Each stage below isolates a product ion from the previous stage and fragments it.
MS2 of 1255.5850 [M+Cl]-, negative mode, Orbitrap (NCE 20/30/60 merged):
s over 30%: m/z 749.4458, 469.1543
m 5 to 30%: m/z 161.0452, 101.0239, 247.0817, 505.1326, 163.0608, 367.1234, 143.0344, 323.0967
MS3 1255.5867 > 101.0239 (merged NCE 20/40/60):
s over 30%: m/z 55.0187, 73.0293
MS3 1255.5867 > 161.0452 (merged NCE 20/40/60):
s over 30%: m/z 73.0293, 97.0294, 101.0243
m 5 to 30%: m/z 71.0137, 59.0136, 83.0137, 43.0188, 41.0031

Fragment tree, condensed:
C59H96ClO26- -(C55H91ClO23)-> C4H5O3-
C59H96ClO26- -(C53H87ClO21)-> C6H9O5-
Molecular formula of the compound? C59H96O26. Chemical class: Lipids and lipid-like molecules > Prenol lipids > Terpene glycosides. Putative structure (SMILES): C1CC2(C)C(CCC3C4(C)CCC(OC5OCC(O)C(O)C5OC5OC(C)C(O)C(O)C5O)C(C)(CO)C4CCC32C)C2C(C(=C)C)CCC12C(=O)OC1OC(COC2OC(CO)C(OC3OC(C)C(O)C(O)C3O)C(O)C2O)C(O)C(O)C1O. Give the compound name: Anemoside B4.
